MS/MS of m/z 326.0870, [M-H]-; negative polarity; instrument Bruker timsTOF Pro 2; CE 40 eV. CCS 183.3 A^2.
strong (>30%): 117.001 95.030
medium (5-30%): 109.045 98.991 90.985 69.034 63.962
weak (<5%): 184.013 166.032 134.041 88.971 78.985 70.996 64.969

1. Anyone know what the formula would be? C15H18FNO4S
2. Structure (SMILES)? C=CCN(Cc1ccc(F)cc1C(=O)O)C1CCS(=O)(=O)C1
